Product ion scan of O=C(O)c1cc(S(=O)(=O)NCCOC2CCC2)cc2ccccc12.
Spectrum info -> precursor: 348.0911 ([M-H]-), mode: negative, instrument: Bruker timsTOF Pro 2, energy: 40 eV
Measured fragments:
strong (>30%): 178.055 [C6H12NO3S-]
medium (5-30%): 64.970 [HO2S-] 143.050 [C10H7O-] 191.017 [C10H7O2S-] 206.028 [C10H8NO2S-] 250.054 [C12H12NO3S-]
weak (<5%): 142.067 248.040 [C12H10NO3S-]
Collision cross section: 177.8
